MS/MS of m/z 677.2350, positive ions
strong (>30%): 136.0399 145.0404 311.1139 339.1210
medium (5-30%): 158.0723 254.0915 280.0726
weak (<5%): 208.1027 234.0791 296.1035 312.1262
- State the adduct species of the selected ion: [2M+H]+
- Neutral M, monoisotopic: 338.1127
- Elemental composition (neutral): C16H14N6O3
- Output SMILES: CN(Cc1cccc([N+](=O)[O-])c1)C(=O)c1cccc(-n2cnnn2)c1
- Which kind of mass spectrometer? Bruker timsTOF Pro 2
- Energy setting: 40 eV
- CCS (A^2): 238.5
